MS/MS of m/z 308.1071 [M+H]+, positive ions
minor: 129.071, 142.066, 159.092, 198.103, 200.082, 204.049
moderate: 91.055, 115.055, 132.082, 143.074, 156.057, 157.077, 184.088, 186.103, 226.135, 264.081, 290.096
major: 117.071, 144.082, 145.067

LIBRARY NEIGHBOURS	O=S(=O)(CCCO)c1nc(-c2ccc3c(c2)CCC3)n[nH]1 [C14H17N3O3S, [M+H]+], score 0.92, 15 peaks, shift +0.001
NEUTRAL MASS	307.0991
FORMULA	C14H17N3O3S
FRAGMENTS	290.096 C14H16N3O2S+; 264.081 C12H14N3O2S+; 186.103 C11H12N3+; 184.088 C11H10N3+; 156.057 C9H6N3+; 117.071 C9H9+; 115.055 C9H7+; 91.055 C7H7+
NEUTRAL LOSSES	H2O (water) to 290.096
RDBE	8
GROUPS	sulfone; alcohol; benzene ring
SMILES	CC(O)CS(=O)(=O)c1nc(-c2ccc3c(c2)CCC3)n[nH]1
INSTRUMENT	Bruker timsTOF Pro 2
COLLISION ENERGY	40 eV
CCS	174.7
